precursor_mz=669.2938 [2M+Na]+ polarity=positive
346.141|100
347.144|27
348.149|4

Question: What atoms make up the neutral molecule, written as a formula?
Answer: C20H21NO3
Question: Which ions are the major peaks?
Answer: 346.141 C20H21NNaO3+
Question: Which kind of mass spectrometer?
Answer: Bruker timsTOF Pro 2
Question: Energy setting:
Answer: stepped 20/40/60 eV
Question: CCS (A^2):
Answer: 257.9
